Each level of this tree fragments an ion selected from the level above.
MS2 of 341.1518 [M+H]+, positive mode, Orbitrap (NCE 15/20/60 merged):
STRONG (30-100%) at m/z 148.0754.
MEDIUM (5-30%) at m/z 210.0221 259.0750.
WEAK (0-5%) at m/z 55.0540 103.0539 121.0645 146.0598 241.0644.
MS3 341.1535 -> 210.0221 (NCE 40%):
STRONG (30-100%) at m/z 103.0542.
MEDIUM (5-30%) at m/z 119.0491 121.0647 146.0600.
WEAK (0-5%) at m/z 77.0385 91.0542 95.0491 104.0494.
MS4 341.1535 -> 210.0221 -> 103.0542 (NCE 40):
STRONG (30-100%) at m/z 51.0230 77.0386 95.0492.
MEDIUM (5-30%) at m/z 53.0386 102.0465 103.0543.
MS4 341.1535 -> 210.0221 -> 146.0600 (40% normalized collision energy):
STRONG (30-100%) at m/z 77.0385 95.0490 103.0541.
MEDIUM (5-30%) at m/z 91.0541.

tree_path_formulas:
C16H25N2O4S+ -(C7H17NO)-> C9H8NO3S+ -(CHNO3S)-> C8H7+
C16H25N2O4S+ -(C7H17NO)-> C9H8NO3S+ -(O2S)-> C9H8NO+
Question: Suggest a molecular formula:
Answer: C16H24N2O4S
Question: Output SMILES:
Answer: CN(C1CCCCC1)S(=O)(=O)Nc1cccc(CCC(=O)O)c1
